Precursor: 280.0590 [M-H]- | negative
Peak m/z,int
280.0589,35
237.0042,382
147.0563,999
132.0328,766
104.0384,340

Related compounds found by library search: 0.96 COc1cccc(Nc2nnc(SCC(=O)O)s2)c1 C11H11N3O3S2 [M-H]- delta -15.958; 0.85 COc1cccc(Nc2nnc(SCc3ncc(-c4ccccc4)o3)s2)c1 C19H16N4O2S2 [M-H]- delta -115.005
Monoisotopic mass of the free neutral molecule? 281.0657
Which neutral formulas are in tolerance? C6H14F3N3O4S (+2.0 ppm), C12H15N3OS2 (+2.2 ppm), C10H17FNO3PS (+4.3 ppm); 42 CHNOPSFCl formulas within 10 ppm
Chemical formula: C12H15N3OS2
Which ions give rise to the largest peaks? 237.0042 C9H7N3OS2-
Canonical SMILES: COc1cccc(Nc2nnc(SC(C)C)s2)c1
MS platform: Bruker timsTOF Pro 2
Energy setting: 20/40/60 eV combined
CCS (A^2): 168.2
